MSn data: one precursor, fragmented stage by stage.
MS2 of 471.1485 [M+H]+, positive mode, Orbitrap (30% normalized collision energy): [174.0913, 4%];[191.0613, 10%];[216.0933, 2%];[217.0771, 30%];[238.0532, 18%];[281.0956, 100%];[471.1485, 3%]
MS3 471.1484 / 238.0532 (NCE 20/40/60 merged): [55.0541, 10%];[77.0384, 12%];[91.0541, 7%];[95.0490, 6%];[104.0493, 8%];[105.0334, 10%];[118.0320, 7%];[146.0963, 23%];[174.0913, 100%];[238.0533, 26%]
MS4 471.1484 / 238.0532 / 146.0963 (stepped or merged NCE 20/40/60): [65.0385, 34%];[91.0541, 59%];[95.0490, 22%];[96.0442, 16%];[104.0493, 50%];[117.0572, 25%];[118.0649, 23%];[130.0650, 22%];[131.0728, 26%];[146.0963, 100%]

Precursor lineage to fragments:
C23H24FN4O4S+, minus C12H12FN3O gives C11H12NO3S+
Question: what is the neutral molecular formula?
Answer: C23H23FN4O4S
Question: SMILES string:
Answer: c1(-c2ccc(=O)n(CCNC(=O)c3ccc(S(=O)(=O)N4CCCC4)cc3)n2)ccc(F)cc1
